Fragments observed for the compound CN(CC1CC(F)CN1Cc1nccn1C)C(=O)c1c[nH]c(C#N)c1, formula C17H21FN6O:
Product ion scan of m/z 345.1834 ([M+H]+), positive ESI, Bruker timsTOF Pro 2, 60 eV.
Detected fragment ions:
mass_to_charge = [91.0300, 94.0659, 95.0613, 102.0727, 114.0721, 116.0881, 119.0249]
rel_int = [2.3, 10.5, 100.0, 3.4, 7.1, 2.2, 24.9]
Collision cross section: 180.5
